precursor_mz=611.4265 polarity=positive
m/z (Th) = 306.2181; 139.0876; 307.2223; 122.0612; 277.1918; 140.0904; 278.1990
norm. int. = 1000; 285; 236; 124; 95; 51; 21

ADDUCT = [2M+H]+
FORMULA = C17H27N3O2
SMILES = Cc1c[nH]c(=O)c(CNC(=O)C(CN)C2CCCCCC2)c1
INSTRUMENT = Bruker timsTOF Pro 2
COLLISION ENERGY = 40 eV
CCS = 260.0
